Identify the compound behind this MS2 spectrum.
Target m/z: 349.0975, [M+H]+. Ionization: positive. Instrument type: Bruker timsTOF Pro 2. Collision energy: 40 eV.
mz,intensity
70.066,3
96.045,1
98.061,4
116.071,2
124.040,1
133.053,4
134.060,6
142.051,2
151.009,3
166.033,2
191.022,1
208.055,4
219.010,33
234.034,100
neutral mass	348.0892
precursor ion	C15H17N4O4S+
fragments	234.034 C10H8N3O2S+, 208.055 C9H10N3OS+, 98.061 C5H8NO+
diagnostic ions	70.066 = pyrrolinium (proline/pyrrolidine immonium)
formula	C15H16N4O4S
rdbe	10
groups	carboxylic acid, methoxy, urea, benzene ring, pyrrolidine
smiles	COc1ccccc1-c1nnc(NC(=O)N2CCC(C(=O)O)C2)s1
